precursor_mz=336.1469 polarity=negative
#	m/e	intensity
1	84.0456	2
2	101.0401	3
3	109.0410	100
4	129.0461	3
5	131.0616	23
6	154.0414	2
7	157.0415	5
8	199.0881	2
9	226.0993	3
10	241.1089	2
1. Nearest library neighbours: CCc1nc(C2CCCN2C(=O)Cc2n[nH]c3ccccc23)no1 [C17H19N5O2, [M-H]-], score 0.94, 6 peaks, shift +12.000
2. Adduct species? [M-H]-
3. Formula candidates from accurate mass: C11H24F4N3O2P (-0.1 ppm), C18H19N5O2 (+0.9 ppm), C12H23F4NO5 (+8.7 ppm), C18H24FNO2S (+8.9 ppm), C15H23N5O2S (-9.1 ppm); 38 CHNOPSFCl formulas within 10 ppm
4. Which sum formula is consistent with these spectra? C18H19N5O2
5. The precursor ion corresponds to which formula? C18H18N5O2-
6. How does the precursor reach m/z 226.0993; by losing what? C5H6N2O
7. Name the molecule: 1-[2-(5-cyclopropyl-1,2,4-oxadiazol-3-yl)pyrrolidin-1-yl]-2-(1H-indazol-3-yl)ethan-1-one
8. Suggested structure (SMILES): O=C(Cc1n[nH]c2ccccc12)N1CCCC1c1noc(C2CC2)n1
9. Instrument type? Bruker timsTOF Pro 2
10. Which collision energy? 40 eV
11. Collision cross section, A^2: 179.8
